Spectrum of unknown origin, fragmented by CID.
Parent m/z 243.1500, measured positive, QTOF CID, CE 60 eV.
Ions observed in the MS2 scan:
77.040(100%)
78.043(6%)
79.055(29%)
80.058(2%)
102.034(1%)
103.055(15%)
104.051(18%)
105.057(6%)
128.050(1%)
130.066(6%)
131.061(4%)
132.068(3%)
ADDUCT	[M+H]+
FORMULA	C15H18N2O
SMILES	CC(NC1C=CC(CO)C1)c1ccc(C#N)cc1
